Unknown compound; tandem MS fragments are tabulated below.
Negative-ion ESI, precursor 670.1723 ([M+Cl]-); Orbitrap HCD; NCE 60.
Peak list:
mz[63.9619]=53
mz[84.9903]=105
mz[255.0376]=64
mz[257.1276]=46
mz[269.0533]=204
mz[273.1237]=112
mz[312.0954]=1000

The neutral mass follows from [M+Cl]- as 670.1723 - 34.9694 = 635.2029 Da.
428 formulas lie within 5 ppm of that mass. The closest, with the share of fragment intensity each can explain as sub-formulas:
C28H38F4N3O3PS2 +0.1 ppm, 100%
C27H26F5N9O4 +0.2 ppm, 97%
C30H36F2N3O6PS -0.2 ppm, 100%
C29H32F3N5O6S +0.6 ppm, 100%
Equal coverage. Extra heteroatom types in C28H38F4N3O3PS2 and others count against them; C29H32F3N5O6S stands (+0.6 ppm, RDBE 15).
Proposed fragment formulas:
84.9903 CF3O-, loss of C28H32ClN5O5S
63.9619 O2S-, loss of C29H32ClF3N5O4
Likely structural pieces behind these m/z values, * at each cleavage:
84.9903 *OC(F)(F)F
With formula C29H32F3N5O6S, the structure that explains the spectrum is Cc1cc(N2C(=O)NC(=O)C2(C)C)cc(C)c1CCS(=O)(=O)N1CCC2(CC1)N=C(c1ccc(OC(F)(F)F)cc1)NC2=O.
